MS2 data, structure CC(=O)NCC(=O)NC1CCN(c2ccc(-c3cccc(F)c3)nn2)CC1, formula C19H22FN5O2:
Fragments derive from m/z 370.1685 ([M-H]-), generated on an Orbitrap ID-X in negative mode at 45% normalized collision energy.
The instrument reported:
72.0448 9
73.0401 21
127.0869 100
169.0974 8
188.0618 28
260.1389 7
328.1568 82
